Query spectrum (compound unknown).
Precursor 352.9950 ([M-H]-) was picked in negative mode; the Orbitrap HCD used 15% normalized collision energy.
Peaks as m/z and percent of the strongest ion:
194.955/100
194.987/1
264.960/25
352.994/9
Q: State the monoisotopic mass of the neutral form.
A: 354.0038
Q: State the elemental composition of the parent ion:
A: C14H14BrN2O2S-
Q: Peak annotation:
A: 264.960 C10H6BrN2O2-
Q: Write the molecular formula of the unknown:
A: C14H15BrN2O2S
Q: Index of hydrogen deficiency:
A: 8
Q: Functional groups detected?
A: thioether; benzene ring; pyrimidine; aryl bromide
Q: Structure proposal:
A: CC(C)CSc1nc(O)cc(=O)n1-c1ccc(Br)cc1
